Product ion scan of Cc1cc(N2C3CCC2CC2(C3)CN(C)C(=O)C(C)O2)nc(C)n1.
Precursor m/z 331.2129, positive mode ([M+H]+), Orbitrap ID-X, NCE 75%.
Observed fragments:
124.0867	100	C6H10N3+
190.1338	36	C11H16N3+
105.0697	25	C8H9+
331.2131	25	C18H27N4O2+
150.1024	20	C8H12N3+
83.0601	18
148.0868	12	C8H10N3+
67.0540	12	C5H7+
79.0540	12	C6H7+
42.0338	10	C2H4N+
94.0649	10	C6H8N+
136.0868	10	C7H10N3+
